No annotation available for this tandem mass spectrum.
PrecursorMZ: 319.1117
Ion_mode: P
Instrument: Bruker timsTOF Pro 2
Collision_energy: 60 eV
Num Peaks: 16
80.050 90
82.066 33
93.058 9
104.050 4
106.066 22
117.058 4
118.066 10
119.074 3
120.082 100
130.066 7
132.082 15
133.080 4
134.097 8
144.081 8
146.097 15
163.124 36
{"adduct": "[M+H]+", "formula": "C16H18N2O3S", "smiles": "O=S(=O)(c1ccccc1O)N1CCC(c2ccncc2)CC1", "name": "2-{[4-(pyridin-4-yl)piperidin-1-yl]sulfonyl}phenol"}
